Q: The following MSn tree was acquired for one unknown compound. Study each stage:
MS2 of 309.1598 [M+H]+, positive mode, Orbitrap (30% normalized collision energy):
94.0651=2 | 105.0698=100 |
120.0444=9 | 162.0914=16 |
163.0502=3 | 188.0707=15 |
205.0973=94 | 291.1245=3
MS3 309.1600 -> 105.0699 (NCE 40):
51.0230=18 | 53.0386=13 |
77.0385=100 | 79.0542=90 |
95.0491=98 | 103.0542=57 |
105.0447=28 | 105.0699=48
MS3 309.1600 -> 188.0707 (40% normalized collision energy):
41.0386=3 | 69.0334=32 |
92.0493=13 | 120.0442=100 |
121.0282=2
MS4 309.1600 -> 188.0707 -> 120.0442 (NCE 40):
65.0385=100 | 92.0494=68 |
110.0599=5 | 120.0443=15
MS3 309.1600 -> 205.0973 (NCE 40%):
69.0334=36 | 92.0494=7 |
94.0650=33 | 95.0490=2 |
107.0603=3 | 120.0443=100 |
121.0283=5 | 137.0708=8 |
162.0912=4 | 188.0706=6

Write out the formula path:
C19H21N2O2+ -(C11H12N2O2)-> C8H9+
C19H21N2O2+ -(C8H11N)-> C11H10NO2+ -(C4H4O)-> C7H6NO+
C19H21N2O2+ -(C8H8)-> C11H13N2O2+
Which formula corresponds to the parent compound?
C19H20N2O2
Proposed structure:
CC(NC(=O)c1ccc(NC(=O)C2CC2)cc1)c1ccccc1
